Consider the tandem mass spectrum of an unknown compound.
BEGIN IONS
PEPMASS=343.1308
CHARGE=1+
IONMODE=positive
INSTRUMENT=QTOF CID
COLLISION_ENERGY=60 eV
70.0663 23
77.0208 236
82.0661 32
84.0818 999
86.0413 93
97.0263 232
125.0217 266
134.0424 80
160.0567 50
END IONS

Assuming [M+H]+, subtracting the adduct gives 343.1308 - 1.0073 = 342.1235 Da for the neutral.
10 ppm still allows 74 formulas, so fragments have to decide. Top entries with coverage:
C11H15F5N6O +2.3 ppm, 100%
C8H17ClF2N10O -2.4 ppm, 100%
C13H21F3N2O3S +3.0 ppm, 100%
C9H20F2N8S2 +4.3 ppm, 100%
C13H16F2N6O3 -4.9 ppm, 100%
Equally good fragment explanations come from C13H21F3N2O3S and C11H15F5N6O. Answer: C13H21F3N2O3S, with +3.0 ppm error and RDBE 3.
So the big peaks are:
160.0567 C7H8F2NO+, loss of C6H14FNO2S
125.0217 C4H4F3O+, loss of C9H18N2O2S
97.0263 C3H4F3+, loss of C10H18N2O3S
84.0818 C5H10N+, loss of C8H12F3NO3S; tetrahydropyridinium (piperidine type)
82.0661 C5H8N+, loss of C8H14F3NO3S
77.0208 C3H3F2+, loss of C10H19FN2O3S
Portions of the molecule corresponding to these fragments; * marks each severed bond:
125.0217 *C(=O)CCC(F)(F)F
97.0263 *CCC(F)(F)F
84.0818 *C1CCN(*)CC1
82.0661 *C1CCN(*)CC1
Taken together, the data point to O=C(CCC(F)(F)F)N1CCC(S(=O)(=O)N2CCCC2)CC1 (C13H21F3N2O3S).
